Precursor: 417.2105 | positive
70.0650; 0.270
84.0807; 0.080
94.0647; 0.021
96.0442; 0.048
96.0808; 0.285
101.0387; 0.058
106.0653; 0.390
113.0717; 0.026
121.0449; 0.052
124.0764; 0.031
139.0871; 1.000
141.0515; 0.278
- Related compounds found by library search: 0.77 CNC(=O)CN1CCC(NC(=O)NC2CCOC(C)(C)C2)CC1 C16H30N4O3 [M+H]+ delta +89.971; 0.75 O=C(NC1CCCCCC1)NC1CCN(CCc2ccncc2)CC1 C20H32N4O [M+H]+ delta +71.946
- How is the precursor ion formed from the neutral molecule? [M+H]+
- Candidate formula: C22H26F2N4O2
- Fragment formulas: 141.0515 C8H7F2+, 139.0871 C7H11N2O+, 121.0449 C8H6F+, 106.0653 C7H8N+, 101.0387 C8H5+, 96.0808 C6H10N+, 84.0807 C5H10N+, 70.0650 C4H8N+
- Informative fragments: 84.0807 = tetrahydropyridinium (piperidine type)
- Structural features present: amide; tertiary amine; urea; benzene ring; piperidine; aryl fluoride
- What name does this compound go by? 2-[4-({[1-(3,4-difluorophenyl)ethyl]carbamoyl}amino)piperidin-1-yl]-N-phenylacetamide
- Candidate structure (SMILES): CC(NC(=O)NC1CCN(CC(=O)Nc2ccccc2)CC1)c1ccc(F)c(F)c1
- Instrument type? Bruker timsTOF Pro 2
- Collision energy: 60 eV
- CCS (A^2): 204.1
